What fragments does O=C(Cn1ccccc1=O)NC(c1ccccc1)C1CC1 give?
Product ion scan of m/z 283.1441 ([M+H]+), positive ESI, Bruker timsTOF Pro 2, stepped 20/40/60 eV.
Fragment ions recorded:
| m/z | rel. int. |
|---|---|
| 91.0551 | 44 |
| 91.0601 | 6 |
| 103.0543 | 3 |
| 115.0569 | 2 |
| 116.0628 | 12 |
| 127.0543 | 6 |
| 128.0627 | 3 |
| 129.0678 | 4 |
| 129.0700 | 3 |
| 131.0861 | 100 |
| 136.0391 | 7 |
